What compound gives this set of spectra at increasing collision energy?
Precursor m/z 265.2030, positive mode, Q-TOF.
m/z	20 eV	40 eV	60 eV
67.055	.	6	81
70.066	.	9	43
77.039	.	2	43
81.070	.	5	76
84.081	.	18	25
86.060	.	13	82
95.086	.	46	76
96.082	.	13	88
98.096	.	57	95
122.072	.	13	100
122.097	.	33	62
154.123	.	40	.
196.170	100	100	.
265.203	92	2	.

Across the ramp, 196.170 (C12H22NO+) is the base peak at the low end and 122.072 (C6H8N3+) at the high end.
Adduct: [M+H]+
Formula: C14H24N4O
Smiles: C1CN(CC2CCC(C)(C)O2)CCC1n1cncn1
